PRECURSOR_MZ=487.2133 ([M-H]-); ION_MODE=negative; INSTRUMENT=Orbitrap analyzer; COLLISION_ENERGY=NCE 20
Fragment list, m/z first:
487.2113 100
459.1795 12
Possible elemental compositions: C23H32N6O4S (0.0 ppm), C16H38ClN8O3PS (-1.6 ppm), C23H29FN6O5 (+4.6 ppm); 125 CHNOPSFCl formulas within 5 ppm
Best-fit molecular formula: C23H32N6O4S
So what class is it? Benzenoids > Benzene and substituted derivatives > Benzenesulfonamides
What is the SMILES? CCCc1nc(C)c2c(=O)nc(-c3cc(S(=O)(=O)N4CCN(CC)CC4)ccc3OCC)[nH]n12
